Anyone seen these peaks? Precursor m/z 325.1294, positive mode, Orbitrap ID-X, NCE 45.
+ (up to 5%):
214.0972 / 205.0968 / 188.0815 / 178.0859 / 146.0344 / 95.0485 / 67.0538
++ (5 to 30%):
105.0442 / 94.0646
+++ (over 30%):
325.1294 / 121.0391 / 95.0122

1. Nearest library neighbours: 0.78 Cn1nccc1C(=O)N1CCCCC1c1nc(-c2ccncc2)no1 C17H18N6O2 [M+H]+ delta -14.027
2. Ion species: [M+H]+
3. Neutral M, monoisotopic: 324.1222
4. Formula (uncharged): C17H16N4O3
5. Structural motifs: amide, pyridine, piperidine, furan
6. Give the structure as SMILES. O=C(c1ccco1)N1CCCC(c2nc(-c3ccncc3)no2)C1
